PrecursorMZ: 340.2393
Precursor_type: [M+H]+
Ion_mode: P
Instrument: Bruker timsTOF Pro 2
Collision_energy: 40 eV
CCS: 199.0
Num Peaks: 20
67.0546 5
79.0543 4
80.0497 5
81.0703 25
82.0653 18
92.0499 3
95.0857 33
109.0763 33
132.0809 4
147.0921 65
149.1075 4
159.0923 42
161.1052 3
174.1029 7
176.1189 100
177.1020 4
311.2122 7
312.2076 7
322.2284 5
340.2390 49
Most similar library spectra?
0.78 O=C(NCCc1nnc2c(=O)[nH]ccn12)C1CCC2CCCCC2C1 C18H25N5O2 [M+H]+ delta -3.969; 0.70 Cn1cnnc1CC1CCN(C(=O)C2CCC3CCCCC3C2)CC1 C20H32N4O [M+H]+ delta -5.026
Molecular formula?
C21H29N3O
Peak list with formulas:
312.2076 C19H26N3O+; 311.2122 C20H27N2O+; 176.1189 C10H14N3+; 159.0923 C10H11N2+; 147.0921 C9H11N2+; 95.0857 C7H11+; 82.0653 C5H8N+; 81.0703 C6H9+
Molecular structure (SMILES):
O=C(C1CCC(C2CCC2)CC1)N1CCc2nc(C3CC3)ncc2C1
